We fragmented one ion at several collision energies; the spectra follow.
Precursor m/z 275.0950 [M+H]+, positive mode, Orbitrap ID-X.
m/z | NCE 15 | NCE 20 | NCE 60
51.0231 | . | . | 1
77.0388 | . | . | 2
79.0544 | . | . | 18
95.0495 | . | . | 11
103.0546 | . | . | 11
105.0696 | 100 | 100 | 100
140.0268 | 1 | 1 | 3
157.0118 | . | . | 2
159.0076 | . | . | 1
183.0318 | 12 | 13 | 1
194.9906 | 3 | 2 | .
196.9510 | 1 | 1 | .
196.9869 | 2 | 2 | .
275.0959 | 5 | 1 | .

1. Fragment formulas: 183.0318 C8H8ClN2O+, 105.0696 C8H9+, 103.0546 C8H7+, 79.0544 C6H7+
2. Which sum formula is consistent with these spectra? C15H15ClN2O
3. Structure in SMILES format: c1ccc(C)c(CNc2cc(C(N)=O)ccc2Cl)c1
